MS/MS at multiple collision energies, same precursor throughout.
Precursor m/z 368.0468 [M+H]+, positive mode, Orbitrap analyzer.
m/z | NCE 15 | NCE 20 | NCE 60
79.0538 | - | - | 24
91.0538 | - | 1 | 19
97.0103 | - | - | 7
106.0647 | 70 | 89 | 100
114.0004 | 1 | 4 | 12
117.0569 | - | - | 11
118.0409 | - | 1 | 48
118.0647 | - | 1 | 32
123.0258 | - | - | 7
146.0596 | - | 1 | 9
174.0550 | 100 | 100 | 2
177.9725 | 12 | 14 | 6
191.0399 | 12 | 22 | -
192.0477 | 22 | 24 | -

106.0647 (C7H8N+) becomes the base peak at high energy, while 174.0550 (C10H8NO2+) holds that role at low energy.
Major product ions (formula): 192.0477 C10H10NOS+; 177.9725 C5H5ClNO2S+; 174.0550 C10H8NO2+; 118.0647 C8H8N+; 117.0569 C8H7N+; 114.0004 C4H4NOS+; 106.0647 C7H8N+; 91.0538 C7H7+. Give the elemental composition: C15H14ClN3O4S. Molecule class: Carboxylic acids and derivatives / Amino acids, peptides, and analogues. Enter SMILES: NC(C(=O)NC1C(=O)N2C(C(=O)O)=C(Cl)CSC12)c1ccccc1. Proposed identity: cefaclor.
